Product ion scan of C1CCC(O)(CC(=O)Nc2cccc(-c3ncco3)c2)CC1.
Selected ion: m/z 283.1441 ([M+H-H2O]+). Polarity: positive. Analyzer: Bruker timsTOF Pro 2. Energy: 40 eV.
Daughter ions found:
m/z:79.055, I:0.12; m/z:81.070, I:0.27; m/z:95.086, I:0.15; m/z:132.045, I:0.19; m/z:144.045, I:0.97
m/z:159.056, I:1.00; m/z:161.072, I:0.62; m/z:187.051, I:0.37
